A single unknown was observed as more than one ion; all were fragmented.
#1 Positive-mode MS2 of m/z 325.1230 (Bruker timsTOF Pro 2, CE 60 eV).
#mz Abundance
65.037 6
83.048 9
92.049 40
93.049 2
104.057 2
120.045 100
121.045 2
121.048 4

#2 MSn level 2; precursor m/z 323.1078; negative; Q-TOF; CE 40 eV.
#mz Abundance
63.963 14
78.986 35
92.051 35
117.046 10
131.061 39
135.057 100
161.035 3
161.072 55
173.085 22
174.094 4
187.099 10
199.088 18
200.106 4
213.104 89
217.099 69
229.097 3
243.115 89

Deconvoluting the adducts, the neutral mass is 324.1157 from 325.1230 as [M+H]+, 324.1151 from 323.1078 as [M-H]-.
formula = C15H20N2O4S
fragments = from the [M-H]- precursor, 243.115 C14H15N2O2-; 217.099 C12H13N2O2-; 213.104 C13H13N2O-; 161.072 C9H9N2O-; 135.057 C7H7N2O-
smiles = CC1CC1C(=O)Nc1ccc(C(=O)NCCS(C)(=O)=O)cc1
